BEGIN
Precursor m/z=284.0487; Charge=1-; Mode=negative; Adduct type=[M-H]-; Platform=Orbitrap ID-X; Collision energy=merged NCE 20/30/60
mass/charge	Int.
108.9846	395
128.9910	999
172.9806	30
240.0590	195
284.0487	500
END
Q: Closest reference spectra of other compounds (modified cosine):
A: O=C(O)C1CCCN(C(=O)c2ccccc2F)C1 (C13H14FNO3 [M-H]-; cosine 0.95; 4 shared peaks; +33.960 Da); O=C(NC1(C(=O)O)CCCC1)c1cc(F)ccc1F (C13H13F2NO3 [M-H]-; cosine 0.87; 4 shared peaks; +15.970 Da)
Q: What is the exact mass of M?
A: 285.0568
Q: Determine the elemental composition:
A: C13H13ClFNO3
Q: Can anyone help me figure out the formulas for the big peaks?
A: 240.0590 C12H12ClFNO-; 128.9910 C6H3ClF-; 108.9846 C6H2Cl-
Q: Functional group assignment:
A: carboxylic acid; amide; benzene ring; pyrrolidine; aryl fluoride; aryl chloride
Q: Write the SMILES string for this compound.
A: CC1(C(=O)O)CCN(C(=O)c2ccc(Cl)cc2F)C1
Q: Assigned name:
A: 1-(4-chloro-2-fluorobenzoyl)-3-methylpyrrolidine-3-carboxylic acid
